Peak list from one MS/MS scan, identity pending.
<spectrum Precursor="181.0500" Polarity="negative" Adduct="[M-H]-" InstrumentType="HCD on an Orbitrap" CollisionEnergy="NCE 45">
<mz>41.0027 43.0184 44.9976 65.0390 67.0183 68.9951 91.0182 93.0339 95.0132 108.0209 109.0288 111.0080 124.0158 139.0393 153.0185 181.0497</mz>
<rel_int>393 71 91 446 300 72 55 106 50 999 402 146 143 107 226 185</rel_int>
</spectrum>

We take [M-H]-, so the intact neutral weighs 181.0500 + 1.0073 = 182.0573 Da.
Within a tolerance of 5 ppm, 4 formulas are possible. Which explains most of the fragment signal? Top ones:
C4H11ClN4O2 +1.2 ppm, 15%
C7H12F2OS -2.3 ppm, 51%
C9H10O4 -3.5 ppm, 98%
m/z 108.0209 fits C6H4O2- from C9H10O4 but has no sub-formula in C7H12F2OS.
In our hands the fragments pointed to C9H10O4: -3.5 ppm, RDBE 5.
Key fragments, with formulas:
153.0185 C7H5O4-, loss of ethylene (C2H4)
139.0393 C7H7O3-, loss of C2H2O
124.0158 C6H4O3-, loss of C3H5O
109.0288 C6H5O2-, loss of C3H4O2
108.0209 C6H4O2-, loss of C3H5O2
65.0390 C5H5-, loss of C4H4O4
41.0027 C2HO-, loss of C7H8O3
Annotation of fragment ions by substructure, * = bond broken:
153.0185 *OC(=O)c1cc(O)cc(O)c1
139.0393 *C(=O)c1cc(O)cc(O)c1
109.0288 *c1cc(O)cc(O)c1
108.0209 *c1cc(O)cc(O)c1
Answer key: Ethyl 3,5-dihydroxybenzoate (C9H10O4); SMILES O(CC)C(=O)c1cc(O)cc(O)c1
To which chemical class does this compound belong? Benzenoids / Benzene and substituted derivatives
